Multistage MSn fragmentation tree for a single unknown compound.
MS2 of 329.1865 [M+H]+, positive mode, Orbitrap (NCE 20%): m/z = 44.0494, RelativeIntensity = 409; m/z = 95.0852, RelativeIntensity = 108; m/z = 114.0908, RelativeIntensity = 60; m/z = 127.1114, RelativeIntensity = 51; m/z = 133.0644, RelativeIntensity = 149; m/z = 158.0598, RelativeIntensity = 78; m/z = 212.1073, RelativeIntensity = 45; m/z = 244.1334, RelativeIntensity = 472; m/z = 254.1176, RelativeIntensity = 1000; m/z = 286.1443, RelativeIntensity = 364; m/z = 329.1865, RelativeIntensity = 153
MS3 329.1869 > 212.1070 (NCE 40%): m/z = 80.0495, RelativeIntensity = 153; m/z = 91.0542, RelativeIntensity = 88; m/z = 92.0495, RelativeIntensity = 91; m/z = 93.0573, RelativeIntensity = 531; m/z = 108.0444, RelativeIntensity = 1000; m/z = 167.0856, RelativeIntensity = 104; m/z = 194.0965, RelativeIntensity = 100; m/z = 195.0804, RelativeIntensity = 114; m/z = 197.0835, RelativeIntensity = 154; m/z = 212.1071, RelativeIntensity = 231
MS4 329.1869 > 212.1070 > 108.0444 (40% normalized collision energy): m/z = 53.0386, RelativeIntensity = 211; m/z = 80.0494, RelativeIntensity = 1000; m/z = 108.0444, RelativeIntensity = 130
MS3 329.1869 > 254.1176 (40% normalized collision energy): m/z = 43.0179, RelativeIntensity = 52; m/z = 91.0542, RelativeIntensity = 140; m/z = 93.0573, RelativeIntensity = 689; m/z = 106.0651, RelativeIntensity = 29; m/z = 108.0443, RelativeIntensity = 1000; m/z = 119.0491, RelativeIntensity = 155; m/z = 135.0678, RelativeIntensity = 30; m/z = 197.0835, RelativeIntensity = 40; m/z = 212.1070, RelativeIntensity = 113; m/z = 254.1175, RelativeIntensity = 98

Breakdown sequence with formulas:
C19H25N2O3+ -(C5H11NO2)-> C14H14NO+ -(C8H8)-> C6H6NO+
C19H25N2O3+ -(C3H9NO)-> C16H16NO2+
Formula: C19H24N2O3
Smiles: O(c1ccc(CCOC)cc1)c1ccc(NC(=O)CC(C)N)cc1
